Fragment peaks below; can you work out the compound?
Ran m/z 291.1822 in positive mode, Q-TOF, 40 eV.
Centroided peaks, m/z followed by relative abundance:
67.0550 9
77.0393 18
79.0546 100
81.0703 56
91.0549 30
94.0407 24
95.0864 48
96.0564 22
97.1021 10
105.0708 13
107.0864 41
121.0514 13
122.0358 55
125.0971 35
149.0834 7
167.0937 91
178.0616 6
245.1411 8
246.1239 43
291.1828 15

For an [M+H]+ ion, the uncharged species has mass 291.1822 - 1.0073 = 290.1749 Da.
11 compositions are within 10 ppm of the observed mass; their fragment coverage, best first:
C15H22N4O2 +2.2 ppm, 100%
C8H19FN10O +7.5 ppm, 88%
C8H22N10S -0.1 ppm, 82%
C10H23ClN8 +5.2 ppm, 78%
Result: C15H22N4O2 explains the most MS/MS signal at +2.2 ppm, RDBE 7.
Fragments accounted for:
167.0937 C7H11N4O+, loss of C8H12O
122.0358 C5H4N3O+, loss of C10H19NO
95.0864 C7H11+, loss of C8H12N4O2
81.0703 C6H9+, loss of C9H14N4O2
79.0546 C6H7+, loss of C9H16N4O2
Taken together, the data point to CCNC(=O)c1ccc(NC2CCCC3OCCC23)nn1 (C15H22N4O2).
